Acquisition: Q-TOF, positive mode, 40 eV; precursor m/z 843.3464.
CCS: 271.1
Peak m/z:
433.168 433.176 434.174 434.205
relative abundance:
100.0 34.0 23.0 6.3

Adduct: [2M+Na]+
Neutral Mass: 410.1806
Formula: C24H24F2N2O2
